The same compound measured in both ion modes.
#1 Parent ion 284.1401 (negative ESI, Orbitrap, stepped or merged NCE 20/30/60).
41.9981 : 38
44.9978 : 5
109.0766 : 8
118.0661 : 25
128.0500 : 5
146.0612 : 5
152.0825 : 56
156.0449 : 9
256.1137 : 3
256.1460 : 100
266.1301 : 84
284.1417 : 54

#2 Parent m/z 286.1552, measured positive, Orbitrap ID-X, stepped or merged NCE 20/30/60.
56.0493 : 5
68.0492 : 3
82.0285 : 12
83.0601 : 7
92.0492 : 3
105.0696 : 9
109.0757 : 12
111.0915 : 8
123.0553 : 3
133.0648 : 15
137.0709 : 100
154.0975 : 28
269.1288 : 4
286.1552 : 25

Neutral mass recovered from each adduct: 285.1474 from 284.1401 as [M-H]-; 285.1479 from 286.1552 as [M+H]+.
Formula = C16H19N3O2
Fragments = from the [M+H]+ precursor, 154.0975 C7H12N3O+, 137.0709 C7H9N2O+, 133.0648 C9H9O+, 109.0757 C6H9N2+, 82.0285 C4H4NO+
Smiles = OC1Cc2ccccc2C1NC(=O)c1cn(C)nc1CC
